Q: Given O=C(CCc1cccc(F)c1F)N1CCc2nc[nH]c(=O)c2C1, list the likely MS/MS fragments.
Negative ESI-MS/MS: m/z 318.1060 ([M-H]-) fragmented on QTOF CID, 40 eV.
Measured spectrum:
# Big peaks [over 30%]
121.0404 [C6H5N2O-]
# Mid-size peaks [5 to 30%]
164.0514 [C9H7FNO-] / 150.0672 [C7H8N3O-]
# Small peaks [up to 5%]
162.0358 [C9H5FNO-] / 146.0410 [C9H5FN-] / 123.0557 [C6H7N2O-]
